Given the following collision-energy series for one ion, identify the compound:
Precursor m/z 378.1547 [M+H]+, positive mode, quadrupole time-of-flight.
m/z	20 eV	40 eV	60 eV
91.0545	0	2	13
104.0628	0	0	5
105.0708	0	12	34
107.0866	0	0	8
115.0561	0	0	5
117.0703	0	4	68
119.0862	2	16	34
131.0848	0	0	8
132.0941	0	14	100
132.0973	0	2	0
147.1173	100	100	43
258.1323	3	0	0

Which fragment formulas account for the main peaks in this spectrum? 147.1173 C11H15+, 117.0703 C9H9+, 91.0545 C7H7+. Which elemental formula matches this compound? C20H24FNO3S. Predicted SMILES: CC(C(=O)Nc1ccccc1F)S(=O)(=O)Cc1ccc(C(C)(C)C)cc1.
